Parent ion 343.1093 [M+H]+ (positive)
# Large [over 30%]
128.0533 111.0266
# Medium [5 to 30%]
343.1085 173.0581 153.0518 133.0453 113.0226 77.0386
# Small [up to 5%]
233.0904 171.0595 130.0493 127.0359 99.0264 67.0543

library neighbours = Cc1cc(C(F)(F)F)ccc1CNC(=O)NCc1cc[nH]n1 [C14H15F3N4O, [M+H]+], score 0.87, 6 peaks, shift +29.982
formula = C16H17F3N2OS
fragments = 233.0904 C10H12F3N2O+; 173.0581 C9H8F3+; 133.0453 C9H6F+; 128.0533 C6H10NS+; 111.0266 C6H7S+; 77.0386 C6H5+
groups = urea; benzene ring; thiophene; trifluoromethyl
smiles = CC(NC(=O)NCCc1cccs1)c1cccc(C(F)(F)F)c1
name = 3-[2-(thiophen-2-yl)ethyl]-1-{1-[3-(trifluoromethyl)phenyl]ethyl}urea
instrument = Bruker timsTOF Pro 2
collision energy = 20/40/60 eV combined
ccs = 170.9
